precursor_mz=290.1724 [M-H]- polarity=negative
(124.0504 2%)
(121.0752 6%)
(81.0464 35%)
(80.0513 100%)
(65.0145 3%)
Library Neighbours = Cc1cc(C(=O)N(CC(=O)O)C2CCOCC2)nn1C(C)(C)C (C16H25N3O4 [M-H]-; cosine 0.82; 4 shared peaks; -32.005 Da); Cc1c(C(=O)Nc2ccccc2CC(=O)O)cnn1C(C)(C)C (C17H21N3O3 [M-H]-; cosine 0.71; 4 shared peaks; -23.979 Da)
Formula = C13H21N7O
Fragments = 121.0752 C7H9N2-; 81.0464 C4H5N2-
Smiles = Cc1cc(C(=O)NCC(C)c2nnn[nH]2)nn1C(C)(C)C
Instrument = Bruker timsTOF Pro 2
Collision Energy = 60 eV
Ccs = 179.0
